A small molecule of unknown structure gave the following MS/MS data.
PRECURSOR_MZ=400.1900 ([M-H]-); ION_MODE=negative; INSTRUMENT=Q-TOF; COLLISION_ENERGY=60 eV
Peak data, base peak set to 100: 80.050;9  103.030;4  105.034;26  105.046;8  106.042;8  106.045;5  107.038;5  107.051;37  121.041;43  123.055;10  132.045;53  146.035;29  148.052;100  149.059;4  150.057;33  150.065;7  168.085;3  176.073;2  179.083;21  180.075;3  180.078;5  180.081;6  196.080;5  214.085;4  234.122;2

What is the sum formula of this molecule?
C21H27N3O5
What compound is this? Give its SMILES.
COC1(c2nc(C3CCOCC3)no2)CCN(C(=O)c2cc(C)ccc2O)CC1
